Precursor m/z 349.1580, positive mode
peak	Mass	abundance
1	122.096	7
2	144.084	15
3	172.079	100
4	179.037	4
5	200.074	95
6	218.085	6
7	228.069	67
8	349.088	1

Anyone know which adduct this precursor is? [M+H]+. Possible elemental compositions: C18H24N2O3S (-0.1 ppm), C9H26FN6O3PS (-0.4 ppm), C26H20O (-2.0 ppm), C11H18F6N6 (+2.9 ppm); 37 CHNOPSFCl formulas within 5 ppm. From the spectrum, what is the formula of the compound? C18H24N2O3S. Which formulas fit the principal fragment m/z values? 228.069 C10H14NO3S+; 200.074 C9H14NO2S+; 172.079 C8H14NOS+. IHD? 8. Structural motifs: amide, imide, thioether, benzene ring. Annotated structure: CCC1SC(CC)C(=O)N(CC(=O)Nc2cccc(C)c2C)C1=O. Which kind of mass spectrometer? Orbitrap ID-X. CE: NCE 20%.
